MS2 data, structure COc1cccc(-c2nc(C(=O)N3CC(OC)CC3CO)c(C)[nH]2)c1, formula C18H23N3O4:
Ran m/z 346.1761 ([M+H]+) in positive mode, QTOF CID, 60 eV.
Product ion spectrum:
134.061 (29), 144.069 (20), 146.061 (19), 160.077 (100), 172.064 (34), 174.056 (41), 200.059 (37), 215.082 (62)
